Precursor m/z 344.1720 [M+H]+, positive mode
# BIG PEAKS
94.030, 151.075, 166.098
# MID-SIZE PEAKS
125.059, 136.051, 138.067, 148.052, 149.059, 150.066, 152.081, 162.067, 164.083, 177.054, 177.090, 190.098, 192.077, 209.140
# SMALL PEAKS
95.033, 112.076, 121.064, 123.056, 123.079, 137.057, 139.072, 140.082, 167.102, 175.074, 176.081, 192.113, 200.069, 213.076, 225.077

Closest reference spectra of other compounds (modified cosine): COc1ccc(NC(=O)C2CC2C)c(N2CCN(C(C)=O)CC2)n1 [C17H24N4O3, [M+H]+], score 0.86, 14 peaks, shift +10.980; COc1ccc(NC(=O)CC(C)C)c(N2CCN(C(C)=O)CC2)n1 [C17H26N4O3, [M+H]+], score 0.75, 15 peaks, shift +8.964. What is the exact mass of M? 343.1644. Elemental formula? C17H21N5O3. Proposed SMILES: COc1ccc(NC(=O)c2ccc[nH]2)c(N2CCN(C(C)=O)CC2)n1. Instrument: Bruker timsTOF Pro 2. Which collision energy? 60 eV. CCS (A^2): 182.5.
